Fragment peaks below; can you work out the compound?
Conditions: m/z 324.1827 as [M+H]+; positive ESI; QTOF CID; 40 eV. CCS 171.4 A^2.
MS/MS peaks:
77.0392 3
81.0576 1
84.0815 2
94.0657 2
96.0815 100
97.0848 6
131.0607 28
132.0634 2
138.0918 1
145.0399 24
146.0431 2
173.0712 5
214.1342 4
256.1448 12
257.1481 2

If [M+H]+ is correct, the neutral compound is 324.1827 - 1.0073 = 323.1754 Da.
Only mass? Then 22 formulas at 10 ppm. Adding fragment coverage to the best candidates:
C15H22FN5O2 -1.0 ppm, 89%
C18H21N5O +2.5 ppm, 94%
C16H26N3O2P -2.6 ppm, 88%
C15H25N5OS -7.9 ppm, 88%
C15H31ClNO2P -8.3 ppm, 85%
Most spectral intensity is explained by C18H21N5O; it sits at +2.5 ppm with RDBE 11.
Subformula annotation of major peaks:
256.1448 C15H18N3O+, loss of C3H4N2
214.1342 C13H16N3+, loss of C5H6N2O
173.0712 C10H9N2O+, loss of C8H13N3
145.0399 C8H5N2O+, loss of C10H17N3
131.0607 C8H7N2+, loss of C10H15N3O
96.0815 C6H10N+, loss of C12H12N4O
77.0392 C6H5+, loss of C12H17N5O; phenyl
We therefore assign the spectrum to c1ccc(-c2noc(CCN3CCCC(n4ccnc4)C3)n2)cc1, a compound of formula C18H21N5O.
